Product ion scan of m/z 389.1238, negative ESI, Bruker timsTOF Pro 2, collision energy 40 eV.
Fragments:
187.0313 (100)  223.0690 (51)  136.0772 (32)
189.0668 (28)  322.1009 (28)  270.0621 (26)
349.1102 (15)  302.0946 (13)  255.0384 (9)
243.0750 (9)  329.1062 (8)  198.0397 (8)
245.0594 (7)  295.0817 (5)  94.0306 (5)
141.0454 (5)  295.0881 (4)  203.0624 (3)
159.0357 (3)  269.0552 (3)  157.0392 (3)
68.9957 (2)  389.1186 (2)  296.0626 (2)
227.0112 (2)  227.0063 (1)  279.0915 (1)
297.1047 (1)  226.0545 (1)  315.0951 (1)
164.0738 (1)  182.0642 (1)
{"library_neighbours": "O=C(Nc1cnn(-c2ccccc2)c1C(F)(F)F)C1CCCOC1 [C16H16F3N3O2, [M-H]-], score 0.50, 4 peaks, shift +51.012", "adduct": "[M-H]-", "neutral_mass": "390.1304", "candidate_formulas": "C19H17F3N4O2 (+1.8 ppm), C9H24ClFN10S2 (+2.9 ppm), C14H32ClN2O2PS2 (-5.3 ppm), C11H27ClN6O3S2 (+9.3 ppm); 146 CHNOPSFCl formulas within 10 ppm", "formula": "C19H17F3N4O2", "fragments": "349.1102 C19H14FN4O2-; 329.1062 C19H13N4O2-; 302.0946 C18H12N3O2-; 295.0817 C13H10F3N4O-; 141.0454 C9H5N2-; 136.0772 C8H10NO-", "groups": "amide; benzene ring; pyridine; pyrazole; trifluoromethyl", "smiles": "CC(C)c1cc(C(=O)Nc2cnn(-c3ccccc3)c2C(F)(F)F)cc(O)n1"}
